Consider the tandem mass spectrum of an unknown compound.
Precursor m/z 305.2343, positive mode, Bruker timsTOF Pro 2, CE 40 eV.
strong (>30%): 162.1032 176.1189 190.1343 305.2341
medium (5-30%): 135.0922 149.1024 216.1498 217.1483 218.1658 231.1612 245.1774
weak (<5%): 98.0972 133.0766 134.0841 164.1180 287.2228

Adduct [M+H]+ -> M = 305.2343 - 1.0073 = 304.2270 Da
Entry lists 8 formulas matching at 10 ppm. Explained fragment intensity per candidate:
C14H29FN4O2 -1.4 ppm, 10%
C17H28N4O +2.3 ppm, 91%
C15H33N2O2P -3.1 ppm, 17%
C16H33ClN2O -3.7 ppm, 12%
C10H25FN10 +7.4 ppm, 41%
Flag: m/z 287.2228 has no C10H25FN10-derived formula; C17H28N4O gives C17H27N4+.
best_formula=C17H28N4O ppm_error=+2.3 rdbe=6
Fragment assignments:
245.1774 C14H21N4+, loss of C3H8O
231.1612 C13H19N4+, loss of C4H10O
218.1658 C13H20N3+, loss of C4H9NO
216.1498 C13H18N3+, loss of C4H11NO
190.1343 C11H16N3+, loss of C6H13NO
176.1189 C10H14N3+, loss of C7H15NO
162.1032 C9H12N3+, loss of C8H17NO
135.0922 C8H11N2+, loss of C9H18N2O
98.0972 C6H12N+, loss of C11H17N3O
Fragment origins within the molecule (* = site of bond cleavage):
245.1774 *CN1CCN(c2cc(C)nc(C3CC3)n2)CC1C
231.1612 *N1CCN(c2cc(C)nc(C3CC3)n2)CC1C
218.1658 *CCN(CC(*)C)c1cc(C)nc(C2CC2)n1
216.1498 *CCN(CC(*)C)c1cc(C)nc(C2CC2)n1
Taken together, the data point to CC(C)(O)CN1CCN(c2cc(C)nc(C3CC3)n2)CC1C (C17H28N4O).
